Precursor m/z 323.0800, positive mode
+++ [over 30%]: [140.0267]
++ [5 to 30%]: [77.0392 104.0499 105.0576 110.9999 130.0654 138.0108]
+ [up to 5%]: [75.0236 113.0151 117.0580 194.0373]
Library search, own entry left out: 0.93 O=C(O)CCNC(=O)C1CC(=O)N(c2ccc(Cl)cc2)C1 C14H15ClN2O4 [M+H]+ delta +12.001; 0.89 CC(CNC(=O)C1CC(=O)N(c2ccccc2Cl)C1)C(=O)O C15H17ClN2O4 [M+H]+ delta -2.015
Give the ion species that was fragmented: [M+H]+
neutral_monoisotopic_mass: 322.0720
Formulas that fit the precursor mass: C15H15ClN2O4 (+2.1 ppm), C19H9F3N2 (+2.9 ppm), C11H8F2N8O2 (-3.4 ppm), C13H11F5N2O2 (-4.2 ppm), C16H10N4O4 (+7.8 ppm); 87 CHNOPSFCl formulas within 10 ppm
Formula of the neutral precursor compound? C15H15ClN2O4
Suggested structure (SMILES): C1C(=O)N(c2ccc(Cl)cc2)CC1C(=O)NC1(C(=O)O)CC1
Which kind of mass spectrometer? Bruker timsTOF Pro 2
Energy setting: 60 eV
Collision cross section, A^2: 173.1
